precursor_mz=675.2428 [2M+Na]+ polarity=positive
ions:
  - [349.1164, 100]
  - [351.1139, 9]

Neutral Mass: 326.1264
Formula: C16H20F2N2OS
Precursor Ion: C32H40F4N4NaO2S2+
Instrument: Bruker timsTOF Pro 2
Collision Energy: 20 eV
Ccs: 266.6
